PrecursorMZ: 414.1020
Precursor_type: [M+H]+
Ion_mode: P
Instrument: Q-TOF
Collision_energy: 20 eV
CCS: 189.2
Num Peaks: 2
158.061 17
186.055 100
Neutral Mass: 413.0942
Candidate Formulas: C21H17ClFN3O3 (+1.2 ppm), C19H18F3NO4S (+9.3 ppm), C25H19NOS2 (+9.5 ppm); 220 CHNOPSFCl formulas within 10 ppm
Formula: C21H17ClFN3O3
Fragments: 186.055 C11H8NO2+; 158.061 C10H8NO+
Groups: amide, lactam, benzene ring, pyridine, aryl fluoride, aryl chloride
Smiles: O=C(Cn1ccc2ccccc2c1=O)NC1CC(=O)N(c2ccc(Cl)c(F)c2)C1
